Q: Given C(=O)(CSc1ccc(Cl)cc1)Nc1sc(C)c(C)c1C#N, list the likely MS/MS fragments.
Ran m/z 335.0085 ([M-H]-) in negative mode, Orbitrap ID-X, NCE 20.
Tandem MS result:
strong (>30%): 335.008
medium (5-30%): 151.033 167.994
weak (<5%): 124.022 136.022 142.972 156.988 182.967 261.025
